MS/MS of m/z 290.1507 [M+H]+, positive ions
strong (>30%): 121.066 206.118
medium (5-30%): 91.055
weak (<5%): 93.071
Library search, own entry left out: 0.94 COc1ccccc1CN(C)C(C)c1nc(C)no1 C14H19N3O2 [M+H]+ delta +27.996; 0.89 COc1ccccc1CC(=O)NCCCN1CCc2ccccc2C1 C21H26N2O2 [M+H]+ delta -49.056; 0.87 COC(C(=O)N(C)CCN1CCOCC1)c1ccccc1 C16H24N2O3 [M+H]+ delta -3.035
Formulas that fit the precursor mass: C15H19N3O3 (+2.7 ppm), C10H20ClN7O (+5.7 ppm), C10H19F4N3O2 (+7.2 ppm), C15H22ClF2N (+8.8 ppm), C12H23N3O3S (-9.0 ppm); 20 CHNOPSFCl formulas within 10 ppm
What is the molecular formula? C15H19N3O3
Suggested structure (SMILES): COc1ccccc1CN1CCOCC1c1nc(C)no1
MS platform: Bruker timsTOF Pro 2
Which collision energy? 20 eV
Collision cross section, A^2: 163.1
